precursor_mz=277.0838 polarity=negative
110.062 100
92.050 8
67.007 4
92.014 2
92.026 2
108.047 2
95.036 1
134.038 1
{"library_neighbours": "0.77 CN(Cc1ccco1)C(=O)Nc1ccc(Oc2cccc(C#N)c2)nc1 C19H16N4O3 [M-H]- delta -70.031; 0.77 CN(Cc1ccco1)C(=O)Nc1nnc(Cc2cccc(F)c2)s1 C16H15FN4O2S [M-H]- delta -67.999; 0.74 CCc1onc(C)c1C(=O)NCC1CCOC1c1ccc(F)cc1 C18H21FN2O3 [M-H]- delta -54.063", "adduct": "[M-H]-", "candidate_formulas": "C13H20ClFOS (+1.2 ppm), C9H10F4N6 (+2.8 ppm), C13H14N2O5 (+2.9 ppm); 33 CHNOPSFCl formulas within 10 ppm", "formula": "C13H14N2O5", "fragments": "110.062 C6H8NO-, 92.050 C6H6N-, 67.007 C3HNO-", "smiles": "OC(=O)c1ccc(CNC(=O)c2cc(C(C)C)on2)o1", "instrument": "Bruker timsTOF Pro 2", "collision_energy": "60 eV", "ccs": "166.6"}
